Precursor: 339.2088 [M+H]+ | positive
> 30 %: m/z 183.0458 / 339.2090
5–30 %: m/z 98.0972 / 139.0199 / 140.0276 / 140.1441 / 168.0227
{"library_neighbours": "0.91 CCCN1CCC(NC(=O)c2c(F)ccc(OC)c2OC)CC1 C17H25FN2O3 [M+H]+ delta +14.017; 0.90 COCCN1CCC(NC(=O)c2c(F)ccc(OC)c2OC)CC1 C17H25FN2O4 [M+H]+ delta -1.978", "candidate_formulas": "C18H27FN2O3 (+2.8 ppm), C14H26N8S (+4.2 ppm), C11H30N8S2 (-5.8 ppm); 30 CHNOPSFCl formulas within 10 ppm", "formula": "C18H27FN2O3", "precursor_ion": "C18H28FN2O3+", "rdbe": "6", "smiles": "CCCCN1CCC(NC(=O)c2c(F)ccc(OC)c2OC)CC1", "instrument": "Bruker timsTOF Pro 2", "collision_energy": "stepped 20/40/60 eV", "ccs": "180.0"}
